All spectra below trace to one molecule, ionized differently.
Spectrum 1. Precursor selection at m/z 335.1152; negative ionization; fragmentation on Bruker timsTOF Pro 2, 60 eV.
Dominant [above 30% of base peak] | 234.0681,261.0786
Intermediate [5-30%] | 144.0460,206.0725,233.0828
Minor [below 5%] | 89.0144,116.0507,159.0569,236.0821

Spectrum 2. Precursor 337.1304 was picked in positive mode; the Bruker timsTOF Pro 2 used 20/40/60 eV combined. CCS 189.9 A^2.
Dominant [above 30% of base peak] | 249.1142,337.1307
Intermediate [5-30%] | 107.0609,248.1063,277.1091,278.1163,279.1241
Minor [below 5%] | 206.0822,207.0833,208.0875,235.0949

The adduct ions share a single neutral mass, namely 336.1225 from 335.1152 as [M-H]-, 336.1231 from 337.1304 as [M+H]+.
Q: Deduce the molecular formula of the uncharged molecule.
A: C18H16N4O3
Q: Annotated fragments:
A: from the [M+H]+ precursor, 279.1241 C16H15N4O+; 277.1091 C16H13N4O+; 249.1142 C15H13N4+; 107.0609 C6H7N2+
Q: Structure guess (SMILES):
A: Cn1cc(-c2ccnc(C=Cc3cccc(OCC(=O)O)c3)n2)cn1
